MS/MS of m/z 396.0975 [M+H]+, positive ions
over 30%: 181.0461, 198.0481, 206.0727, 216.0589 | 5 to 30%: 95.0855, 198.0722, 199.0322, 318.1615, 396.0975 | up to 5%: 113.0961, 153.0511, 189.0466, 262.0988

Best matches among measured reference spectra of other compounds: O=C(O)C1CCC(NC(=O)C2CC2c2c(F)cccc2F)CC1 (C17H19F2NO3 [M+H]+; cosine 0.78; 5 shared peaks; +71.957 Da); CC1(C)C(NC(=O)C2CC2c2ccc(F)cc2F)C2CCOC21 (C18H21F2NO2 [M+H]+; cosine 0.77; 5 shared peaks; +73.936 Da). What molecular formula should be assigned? C20H17ClF3NO2. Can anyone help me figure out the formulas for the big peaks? 216.0589 C10H12ClFNO+; 198.0481 C10H10ClFN+; 181.0461 C10H7F2O+. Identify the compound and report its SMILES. O=C(NC1CCOC1c1ccc(Cl)c(F)c1)C1CC1c1c(F)cccc1F. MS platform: Orbitrap ID-X. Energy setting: 20% (normalized).
